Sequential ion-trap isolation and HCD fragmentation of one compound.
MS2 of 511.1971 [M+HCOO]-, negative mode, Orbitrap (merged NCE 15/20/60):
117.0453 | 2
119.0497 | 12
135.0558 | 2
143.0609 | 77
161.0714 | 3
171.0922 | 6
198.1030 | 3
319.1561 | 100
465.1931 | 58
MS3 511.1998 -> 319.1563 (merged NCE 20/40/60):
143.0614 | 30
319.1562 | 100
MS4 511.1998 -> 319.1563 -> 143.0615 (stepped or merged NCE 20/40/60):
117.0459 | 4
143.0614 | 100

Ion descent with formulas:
C29H27N4O5- -(C10H8O4)-> C19H19N4O- -(C10H12N2O)-> C9H7N2-
Elemental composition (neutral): C28H26N4O3. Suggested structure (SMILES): O=C(Nc1cccc(C(=O)N2CCC(c3c[nH]c4ncccc34)CC2)c1)C1Cc2ccccc2O1.
